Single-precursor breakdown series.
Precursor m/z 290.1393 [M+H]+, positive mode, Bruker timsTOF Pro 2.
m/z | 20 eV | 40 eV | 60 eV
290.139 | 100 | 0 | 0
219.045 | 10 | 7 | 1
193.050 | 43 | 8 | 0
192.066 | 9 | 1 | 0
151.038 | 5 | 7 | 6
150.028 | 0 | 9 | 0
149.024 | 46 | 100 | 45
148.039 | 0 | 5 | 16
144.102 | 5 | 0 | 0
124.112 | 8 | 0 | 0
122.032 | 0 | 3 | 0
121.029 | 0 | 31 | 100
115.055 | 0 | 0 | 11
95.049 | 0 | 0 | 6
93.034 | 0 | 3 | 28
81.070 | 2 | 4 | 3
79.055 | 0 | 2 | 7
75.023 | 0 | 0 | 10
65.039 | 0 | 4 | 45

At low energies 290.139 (C16H20NO4+) dominates the spectrum; 121.029 (C7H5O2+) does so at high energies.
Fragment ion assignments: 193.050 C10H9O4+; 149.024 C8H5O3+; 148.039 C8H6NO2+; 121.029 C7H5O2+; 93.034 C6H5O+; 65.039 C5H5+
Q: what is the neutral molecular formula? C16H19NO4
Elucidated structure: O=C(O)c1cccc(C(=O)N2CCOC3CCCCC32)c1
